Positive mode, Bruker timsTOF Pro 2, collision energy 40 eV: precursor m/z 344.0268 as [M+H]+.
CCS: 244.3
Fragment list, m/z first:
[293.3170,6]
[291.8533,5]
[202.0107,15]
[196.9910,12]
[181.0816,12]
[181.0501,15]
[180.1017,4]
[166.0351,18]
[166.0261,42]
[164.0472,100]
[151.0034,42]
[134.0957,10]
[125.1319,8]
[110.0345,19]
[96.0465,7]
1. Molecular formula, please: C13H13NO6S2
2. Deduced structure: c1cscc1NS(=O)(=O)c1cc(OC)c(OC)c(C(=O)O)c1
